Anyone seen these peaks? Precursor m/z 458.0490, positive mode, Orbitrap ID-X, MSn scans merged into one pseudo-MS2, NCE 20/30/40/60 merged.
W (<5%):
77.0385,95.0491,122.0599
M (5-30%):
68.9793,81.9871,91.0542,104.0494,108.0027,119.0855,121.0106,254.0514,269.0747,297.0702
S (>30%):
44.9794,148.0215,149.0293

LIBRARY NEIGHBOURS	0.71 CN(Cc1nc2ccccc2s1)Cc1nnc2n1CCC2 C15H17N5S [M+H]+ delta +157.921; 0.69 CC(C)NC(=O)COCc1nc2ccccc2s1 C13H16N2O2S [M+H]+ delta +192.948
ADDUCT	[M+H]+
NEUTRAL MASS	457.0419
FORMULA	C22H17Cl2N3O2S
DIAGNOSTIC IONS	77.0385 = phenyl
SMILES	C(=O)(Nc1ccc(Cl)c(Cl)c1)Nc1ccc(OCc2nc3ccccc3s2)cc1C
NAME	diflapolin
